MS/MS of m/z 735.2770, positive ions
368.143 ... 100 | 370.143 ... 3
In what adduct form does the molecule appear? [2M+H]+
Which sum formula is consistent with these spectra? C20H21N3O2S
Which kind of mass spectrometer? Bruker timsTOF Pro 2
Collision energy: 20 eV
CCS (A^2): 257.2
